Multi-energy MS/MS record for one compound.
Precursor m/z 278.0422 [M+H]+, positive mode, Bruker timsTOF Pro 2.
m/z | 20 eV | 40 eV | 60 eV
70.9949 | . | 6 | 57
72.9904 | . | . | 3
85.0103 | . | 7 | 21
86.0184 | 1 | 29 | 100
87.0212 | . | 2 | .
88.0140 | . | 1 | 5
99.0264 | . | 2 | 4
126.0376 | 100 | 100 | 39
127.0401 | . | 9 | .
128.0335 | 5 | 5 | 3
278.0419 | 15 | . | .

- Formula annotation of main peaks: 126.0376 C6H8NS+
- Formula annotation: C12H11N3OS2
- Structure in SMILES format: Cc1nc(Cn2cnc3sccc3c2=O)sc1C
